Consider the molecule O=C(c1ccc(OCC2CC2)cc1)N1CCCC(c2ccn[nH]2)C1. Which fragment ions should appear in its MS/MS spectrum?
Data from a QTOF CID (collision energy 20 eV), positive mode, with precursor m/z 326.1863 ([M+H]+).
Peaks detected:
strong (>30%): 121.0289 [C7H5O2+] 175.0760 [C11H11O2+] 326.1871 [C19H24N3O2+]
weak (<5%): 178.0979 [C9H12N3O+]
